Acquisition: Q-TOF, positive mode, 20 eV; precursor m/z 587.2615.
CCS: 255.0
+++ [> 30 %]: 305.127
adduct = [2M+Na]+
formula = C17H18N2O2
precursor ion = C34H36N4NaO4+
